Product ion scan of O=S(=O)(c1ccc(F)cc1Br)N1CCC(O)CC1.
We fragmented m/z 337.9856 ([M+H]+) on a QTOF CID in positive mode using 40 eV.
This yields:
68.050  6 C4H6N+, 72.046  5 C3H6NO+, 82.066  3 C5H8N+, 101.084  2 C5H11NO+, 172.940  100 C6H3BrF+, 188.936  40, 200.945  5, 236.903  46 C6H3BrFO2S+
Collision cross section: 155.5
